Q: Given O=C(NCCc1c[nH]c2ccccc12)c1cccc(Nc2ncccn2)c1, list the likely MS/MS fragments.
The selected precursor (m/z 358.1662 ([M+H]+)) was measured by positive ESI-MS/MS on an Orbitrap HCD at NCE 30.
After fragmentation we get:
>30%: 144.0807 [C10H10N+]; 198.0663 [C11H8N3O+]
5-30%: 170.0715 [C10H8N3+]
